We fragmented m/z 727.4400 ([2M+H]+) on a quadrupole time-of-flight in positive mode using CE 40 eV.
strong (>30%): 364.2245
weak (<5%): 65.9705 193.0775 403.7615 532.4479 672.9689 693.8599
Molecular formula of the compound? C20H25N7
Best-matching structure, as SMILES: Cn1nccc1C1=CC2CCC(C1)N2c1ccc2nnc(C(C)(C)C)n2n1
